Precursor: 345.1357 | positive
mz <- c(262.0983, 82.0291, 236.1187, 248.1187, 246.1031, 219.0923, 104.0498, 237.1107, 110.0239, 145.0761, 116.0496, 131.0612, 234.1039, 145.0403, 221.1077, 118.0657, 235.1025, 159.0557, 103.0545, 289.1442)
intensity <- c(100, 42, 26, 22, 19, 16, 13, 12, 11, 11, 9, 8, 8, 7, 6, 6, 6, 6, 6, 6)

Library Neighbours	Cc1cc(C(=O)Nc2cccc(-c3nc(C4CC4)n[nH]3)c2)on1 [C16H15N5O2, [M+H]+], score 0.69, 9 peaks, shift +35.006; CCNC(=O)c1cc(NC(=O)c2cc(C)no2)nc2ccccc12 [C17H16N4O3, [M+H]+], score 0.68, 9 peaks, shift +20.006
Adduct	[M+H]+
Candidate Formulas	C14H21ClF4N2O (+1.7 ppm), C20H16N4O2 (+3.2 ppm), C20H24OS2 (+4.6 ppm); 71 CHNOPSFCl formulas within 10 ppm
Formula	C20H16N4O2
Fragments	262.0983 C16H12N3O+; 236.1187 C15H14N3+; 82.0291 C4H4NO+
Rdbe	15
Smiles	Cc1cc(C(=O)Nc2cc(-c3ccccc3)nn2-c2ccccc2)on1
Instrument	Bruker timsTOF Pro 2
Collision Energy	40 eV
Ccs	187.1
